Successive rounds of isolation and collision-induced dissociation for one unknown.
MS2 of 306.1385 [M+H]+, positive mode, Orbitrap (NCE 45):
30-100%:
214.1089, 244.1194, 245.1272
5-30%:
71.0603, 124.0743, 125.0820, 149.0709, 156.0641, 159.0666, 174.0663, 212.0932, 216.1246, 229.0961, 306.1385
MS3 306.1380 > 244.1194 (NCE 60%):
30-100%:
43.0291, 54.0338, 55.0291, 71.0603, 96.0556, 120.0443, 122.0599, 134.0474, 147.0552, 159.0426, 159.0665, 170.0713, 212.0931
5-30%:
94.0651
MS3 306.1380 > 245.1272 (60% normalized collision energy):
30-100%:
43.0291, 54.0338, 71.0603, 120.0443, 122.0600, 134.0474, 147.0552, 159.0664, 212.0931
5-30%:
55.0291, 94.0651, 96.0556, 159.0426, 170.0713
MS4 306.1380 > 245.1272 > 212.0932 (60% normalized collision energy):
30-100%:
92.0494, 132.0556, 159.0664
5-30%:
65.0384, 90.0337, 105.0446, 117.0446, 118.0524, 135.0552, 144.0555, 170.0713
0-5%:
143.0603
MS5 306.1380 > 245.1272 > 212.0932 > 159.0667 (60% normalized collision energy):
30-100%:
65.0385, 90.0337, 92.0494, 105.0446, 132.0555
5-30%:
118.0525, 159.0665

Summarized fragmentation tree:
C14H20N5OS+ -(C2H6S)-> C12H14N5O+
C14H20N5OS+ -(C2H5S)-> C12H15N5O+ -(CH5O)-> C11H10N5+ -(C3H3N)-> C8H7N4+
Best-fit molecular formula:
C14H19N5OS
What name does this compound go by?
6-[1-(ethylsulfanyl)ethyl]-N-(2-methoxyphenyl)-1,3,5-triazine-2,4-diamine
Can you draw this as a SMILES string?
CCSC(C)c1nc(N)nc(Nc2ccccc2OC)n1
